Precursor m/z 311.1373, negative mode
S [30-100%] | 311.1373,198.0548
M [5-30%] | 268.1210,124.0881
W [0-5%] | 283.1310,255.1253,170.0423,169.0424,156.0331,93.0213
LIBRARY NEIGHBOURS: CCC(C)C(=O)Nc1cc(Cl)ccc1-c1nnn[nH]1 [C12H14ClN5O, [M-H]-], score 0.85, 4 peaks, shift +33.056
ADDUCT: [M-H]-
NEUTRAL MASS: 312.1447
CANDIDATE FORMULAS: C14H16N8O (-0.4 ppm), C11H25FN4OS2 (-2.6 ppm), C12H26FN2O2PS (+2.9 ppm); 36 CHNOPSFCl formulas within 10 ppm
FORMULA: C14H16N8O
FRAGMENTS: 124.0881 C6H10N3-; 93.0213 C3HN4-
SMILES: c1(C(=O)Nc2ccccc2-c2nn[nH]n2)ncn(C(C)(C)C)n1
INSTRUMENT: Bruker timsTOF Pro 2
COLLISION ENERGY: stepped 20/40/60 eV
CCS: 176.4
